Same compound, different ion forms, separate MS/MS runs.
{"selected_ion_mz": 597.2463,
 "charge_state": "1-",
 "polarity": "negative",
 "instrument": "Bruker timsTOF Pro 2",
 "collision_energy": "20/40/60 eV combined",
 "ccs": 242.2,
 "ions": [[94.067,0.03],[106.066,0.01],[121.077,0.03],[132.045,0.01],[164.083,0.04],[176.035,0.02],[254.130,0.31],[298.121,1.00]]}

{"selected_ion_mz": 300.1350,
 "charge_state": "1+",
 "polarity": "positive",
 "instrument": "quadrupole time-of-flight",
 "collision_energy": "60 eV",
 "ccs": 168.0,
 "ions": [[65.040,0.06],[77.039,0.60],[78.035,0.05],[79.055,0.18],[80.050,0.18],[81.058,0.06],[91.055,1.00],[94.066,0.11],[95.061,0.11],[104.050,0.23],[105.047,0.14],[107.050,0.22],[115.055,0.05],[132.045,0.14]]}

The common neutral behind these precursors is 299.1268 from 597.2463 as [2M-H]-; 299.1277 from 300.1350 as [M+H]+.
{"formula": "C16H17N3O3", "fragments": "from the [M+H]+ precursor, 107.050 C7H7O+; 104.050 C7H6N+; 91.055 C7H7+; 79.055 C6H7+; 77.039 C6H5+", "name": "5-(4-cyclopropyl-1-methyl-1H-pyrazole-5-amido)-2-methylbenzoic acid", "smiles": "Cc1ccc(NC(=O)c2c(C3CC3)cnn2C)cc1C(=O)O"}
